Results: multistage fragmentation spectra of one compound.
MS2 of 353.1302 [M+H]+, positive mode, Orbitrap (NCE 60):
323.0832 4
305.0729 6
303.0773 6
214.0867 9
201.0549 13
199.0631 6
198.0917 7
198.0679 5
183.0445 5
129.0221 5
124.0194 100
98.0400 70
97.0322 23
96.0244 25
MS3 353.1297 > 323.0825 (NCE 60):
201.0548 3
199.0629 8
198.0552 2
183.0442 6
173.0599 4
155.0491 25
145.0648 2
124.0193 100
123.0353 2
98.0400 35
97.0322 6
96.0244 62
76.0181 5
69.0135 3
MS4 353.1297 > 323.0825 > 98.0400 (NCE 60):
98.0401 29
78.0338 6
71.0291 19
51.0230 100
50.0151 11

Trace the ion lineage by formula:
C20H18FN2O3+ -(C2H6)-> C18H12FN2O3+ -(C13H7NO3)-> C5H5FN+
FORMULA	C20H17FN2O3
SMILES	COc1ccc(OC)c(-c2ccc(NC(=O)c3ccncc3F)cc2)c1
NAME	Synta66
